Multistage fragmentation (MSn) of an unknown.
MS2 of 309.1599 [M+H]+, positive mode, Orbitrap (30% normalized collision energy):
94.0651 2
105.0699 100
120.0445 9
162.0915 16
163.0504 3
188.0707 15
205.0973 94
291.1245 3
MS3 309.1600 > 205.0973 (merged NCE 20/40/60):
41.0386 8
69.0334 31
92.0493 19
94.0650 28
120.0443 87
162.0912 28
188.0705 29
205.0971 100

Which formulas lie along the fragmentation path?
C19H21N2O2+ -(C8H8)-> C11H13N2O2+
FORMULA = C19H20N2O2
SMILES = CC(NC(=O)c1ccc(NC(=O)C2CC2)cc1)c1ccccc1
